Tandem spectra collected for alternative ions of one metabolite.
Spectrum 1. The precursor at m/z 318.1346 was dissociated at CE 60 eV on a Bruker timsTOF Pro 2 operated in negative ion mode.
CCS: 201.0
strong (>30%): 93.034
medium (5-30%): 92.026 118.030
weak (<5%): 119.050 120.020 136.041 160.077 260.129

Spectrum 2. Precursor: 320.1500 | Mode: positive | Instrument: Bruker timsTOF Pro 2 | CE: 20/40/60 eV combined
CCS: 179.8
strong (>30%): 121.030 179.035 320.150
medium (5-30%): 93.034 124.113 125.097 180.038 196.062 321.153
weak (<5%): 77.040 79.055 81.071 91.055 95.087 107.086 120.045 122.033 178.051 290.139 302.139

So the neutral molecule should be 319.1419 from 318.1346 as [M-H]-; 319.1427 from 320.1500 as [M+H]+.
Best-fit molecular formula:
C17H21NO5
Main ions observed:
from the [M+H]+ precursor, 196.062 C9H10NO4+; 179.035 C9H7O4+; 125.097 C8H13O+; 121.030 C7H5O2+; 93.034 C6H5O+
Q: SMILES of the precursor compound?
CC1(NC(=O)c2ccc(OCC(=O)O)cc2)CCOC1C1CC1
Which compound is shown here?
2-{4-[(2-cyclopropyl-3-methyloxolan-3-yl)carbamoyl]phenoxy}acetic acid
